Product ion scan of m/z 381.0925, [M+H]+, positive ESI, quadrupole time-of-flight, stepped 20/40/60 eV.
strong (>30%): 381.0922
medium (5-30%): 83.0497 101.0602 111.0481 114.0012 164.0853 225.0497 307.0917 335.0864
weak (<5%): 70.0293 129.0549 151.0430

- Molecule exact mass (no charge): 380.0842
- Elemental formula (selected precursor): C17H18FN2O5S+
- Identify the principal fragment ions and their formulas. 335.0864 C16H16FN2O3S+, 225.0497 C10H10FN2OS+, 83.0497 C5H7O+
- Can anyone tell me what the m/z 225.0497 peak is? C10H10FN2OS+
- Loss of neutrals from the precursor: CH2O2 (formic acid (or H2O + CO)) to 335.0864
- Give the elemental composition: C17H17FN2O5S
- How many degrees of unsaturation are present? 10
- Substructures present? carboxylic acid, amide, benzene ring, thiazole, aryl fluoride
- What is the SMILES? Cc1csc(Oc2ccc(NC(=O)C3CC(C)C(C(=O)O)O3)cc2F)n1
